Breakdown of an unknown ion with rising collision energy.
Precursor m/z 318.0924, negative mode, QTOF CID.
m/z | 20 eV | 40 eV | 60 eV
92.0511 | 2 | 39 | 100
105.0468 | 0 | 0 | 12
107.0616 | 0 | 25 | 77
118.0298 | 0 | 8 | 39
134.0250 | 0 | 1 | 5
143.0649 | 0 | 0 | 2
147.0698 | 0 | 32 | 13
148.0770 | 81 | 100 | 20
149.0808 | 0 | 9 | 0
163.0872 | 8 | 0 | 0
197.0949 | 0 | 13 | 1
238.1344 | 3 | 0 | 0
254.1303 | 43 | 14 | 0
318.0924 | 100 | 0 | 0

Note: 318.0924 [C15H16N3O3S-] is the top peak at low CE, replaced by 92.0511 [C6H6N-] once the energy is high.
1. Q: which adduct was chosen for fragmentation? [M-H]-
2. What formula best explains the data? C15H17N3O3S
3. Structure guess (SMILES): CCC(=O)Nc1ccc(S(=O)(=O)Nc2ccc(C)cn2)cc1
